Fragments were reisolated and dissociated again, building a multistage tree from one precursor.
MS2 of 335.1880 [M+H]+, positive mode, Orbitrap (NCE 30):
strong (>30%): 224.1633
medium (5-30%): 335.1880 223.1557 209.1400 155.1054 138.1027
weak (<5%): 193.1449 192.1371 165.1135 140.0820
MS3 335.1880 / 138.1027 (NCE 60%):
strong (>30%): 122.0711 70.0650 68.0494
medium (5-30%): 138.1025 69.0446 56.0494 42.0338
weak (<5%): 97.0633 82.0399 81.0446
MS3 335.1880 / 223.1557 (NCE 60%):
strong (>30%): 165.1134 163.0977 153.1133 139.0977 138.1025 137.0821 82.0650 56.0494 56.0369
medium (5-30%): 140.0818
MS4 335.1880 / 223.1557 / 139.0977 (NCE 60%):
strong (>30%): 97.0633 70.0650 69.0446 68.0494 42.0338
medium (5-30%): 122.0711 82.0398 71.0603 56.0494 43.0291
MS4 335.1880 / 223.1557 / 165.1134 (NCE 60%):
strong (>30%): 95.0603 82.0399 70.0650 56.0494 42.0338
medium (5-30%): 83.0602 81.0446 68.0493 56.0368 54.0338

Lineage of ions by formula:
C17H24FN4O2+, minus C6H5FO gives C11H19N4O+, minus C5H8O gives C6H11N4+
C17H24FN4O2+, minus C6H5FO gives C11H19N4O+, minus C3H6O gives C8H13N4+
{"formula": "C17H23FN4O2", "smiles": "COC1CCN(c2nnc(C(C)Oc3ccccc3F)n2C)CC1"}
